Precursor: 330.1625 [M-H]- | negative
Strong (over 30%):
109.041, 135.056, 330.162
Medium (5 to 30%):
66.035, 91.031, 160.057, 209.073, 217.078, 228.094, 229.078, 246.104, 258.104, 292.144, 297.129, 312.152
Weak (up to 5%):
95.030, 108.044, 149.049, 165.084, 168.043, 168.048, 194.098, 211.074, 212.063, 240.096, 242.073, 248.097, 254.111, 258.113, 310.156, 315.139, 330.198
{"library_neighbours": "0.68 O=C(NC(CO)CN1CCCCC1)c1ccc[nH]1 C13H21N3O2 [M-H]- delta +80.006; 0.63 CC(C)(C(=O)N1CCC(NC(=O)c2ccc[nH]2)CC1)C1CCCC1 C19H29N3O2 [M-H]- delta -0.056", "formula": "C18H22FN3O2", "fragments": "312.152 C18H19FN3O-, 229.078 C13H10FN2O-, 228.094 C13H11FN3-, 209.073 C13H9N2O-, 160.057 C10H7FN-, 135.056 C7H7N2O-, 109.041 C5H5N2O-, 66.035 C4H4N-", "smiles": "CC(NC(=O)c1ccc[nH]1)c1cc(F)ccc1N1CCC(O)CC1", "name": "N-{1-[5-fluoro-2-(4-hydroxypiperidin-1-yl)phenyl]ethyl}-1H-pyrrole-2-carboxamide", "instrument": "Bruker timsTOF Pro 2", "collision_energy": "40 eV", "ccs": "176.4"}
